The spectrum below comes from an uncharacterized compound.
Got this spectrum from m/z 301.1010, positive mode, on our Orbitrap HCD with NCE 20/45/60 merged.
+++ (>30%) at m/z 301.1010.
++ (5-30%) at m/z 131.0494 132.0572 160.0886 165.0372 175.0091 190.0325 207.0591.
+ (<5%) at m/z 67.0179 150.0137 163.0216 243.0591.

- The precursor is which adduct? [M+H]+
- Parent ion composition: C16H17N2O2S+
- Determine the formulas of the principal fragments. 243.0591 C13H11N2OS+
- What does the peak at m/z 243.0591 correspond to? C13H11N2OS+
- Which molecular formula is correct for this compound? C16H16N2O2S
- Sum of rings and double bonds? 10
- Structure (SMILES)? CCOc1ccc(-c2c(C)sc3nc(=O)cc(C)n23)cc1
